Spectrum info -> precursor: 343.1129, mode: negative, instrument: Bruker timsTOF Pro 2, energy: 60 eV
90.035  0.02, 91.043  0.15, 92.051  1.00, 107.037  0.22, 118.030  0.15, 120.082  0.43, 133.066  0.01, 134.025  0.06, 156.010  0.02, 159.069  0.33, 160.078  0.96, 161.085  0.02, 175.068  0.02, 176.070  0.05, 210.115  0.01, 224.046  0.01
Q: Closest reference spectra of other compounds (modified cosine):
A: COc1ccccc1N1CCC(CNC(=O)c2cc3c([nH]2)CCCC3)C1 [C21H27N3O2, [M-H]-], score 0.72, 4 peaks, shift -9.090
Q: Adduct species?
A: [M-H]-
Q: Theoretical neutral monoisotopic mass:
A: 344.1195
Q: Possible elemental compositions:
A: C8H16ClF3N10 (+0.5 ppm), C18H20N2O3S (+2.1 ppm), C15H18F6O2 (-2.7 ppm), C17H22ClFO4 (+3.2 ppm), C11H20F3N4O3P (-6.8 ppm); 81 CHNOPSFCl formulas within 10 ppm
Q: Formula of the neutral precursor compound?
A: C18H20N2O3S
Q: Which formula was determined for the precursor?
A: C18H19N2O3S-
Q: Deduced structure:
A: Cc1cc(C)ccc1NS(=O)(=O)c1ccc(NC(=O)C2CC2)cc1
